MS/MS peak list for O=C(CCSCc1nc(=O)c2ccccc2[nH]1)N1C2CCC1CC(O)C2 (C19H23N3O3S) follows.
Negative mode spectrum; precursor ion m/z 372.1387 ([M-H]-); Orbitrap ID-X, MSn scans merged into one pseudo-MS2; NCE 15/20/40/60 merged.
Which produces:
41.998 (30), 145.041 (12), 157.041 (4), 158.048 (26), 190.020 (2), 191.028 (100), 372.138 (3)
